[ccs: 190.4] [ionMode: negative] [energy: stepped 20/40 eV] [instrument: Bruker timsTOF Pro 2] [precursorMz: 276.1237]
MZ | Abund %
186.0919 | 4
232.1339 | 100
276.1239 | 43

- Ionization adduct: [M-H]-
- Neutral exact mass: 277.1314
- Formula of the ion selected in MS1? C15H18NO4-
- Assign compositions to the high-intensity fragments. 232.1339 C14H18NO2-; 186.0919 C12H12NO-
- Assignment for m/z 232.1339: C14H18NO2-
- Which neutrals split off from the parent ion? CO2 (carbon dioxide) to 232.1339
- State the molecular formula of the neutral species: C15H19NO4
- What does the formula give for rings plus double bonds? 7
- Predicted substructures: carboxylic acid, amide, benzene ring, piperidine
- Best-matching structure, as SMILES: CCOC1CCN(C(=O)c2ccc(C(=O)O)cc2)CC1
